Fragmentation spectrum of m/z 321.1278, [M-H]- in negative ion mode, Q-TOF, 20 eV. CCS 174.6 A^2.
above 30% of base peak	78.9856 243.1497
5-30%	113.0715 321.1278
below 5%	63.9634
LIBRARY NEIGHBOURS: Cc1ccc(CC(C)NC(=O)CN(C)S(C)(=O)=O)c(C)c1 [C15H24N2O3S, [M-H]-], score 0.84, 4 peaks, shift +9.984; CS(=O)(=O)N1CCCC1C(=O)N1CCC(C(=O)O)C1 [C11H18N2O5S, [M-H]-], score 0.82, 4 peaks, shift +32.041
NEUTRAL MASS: 322.1351
CANDIDATE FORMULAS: C16H22N2O3S (-0.1 ppm), C15H24ClFO4 (+1.1 ppm), C9H19FN8O2S (+4.7 ppm), C16H22F4S (-8.6 ppm); 45 CHNOPSFCl formulas within 10 ppm
FORMULA: C16H22N2O3S
NAME: 1-methanesulfonyl-N-(1,2,3,4-tetrahydronaphthalen-1-yl)pyrrolidine-2-carboxamide
SMILES: CS(=O)(=O)N1CCCC1C(=O)NC1CCCc2ccccc21
